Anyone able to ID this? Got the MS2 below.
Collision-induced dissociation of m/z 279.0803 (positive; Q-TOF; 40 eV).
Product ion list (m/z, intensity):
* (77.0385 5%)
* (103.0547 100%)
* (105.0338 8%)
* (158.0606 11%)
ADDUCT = [M+H]+
FORMULA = C13H14N2O3S
GROUPS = sulfonamide, benzene ring
SMILES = O=S1(=O)CCCN1Cc1ncc(-c2ccccc2)o1
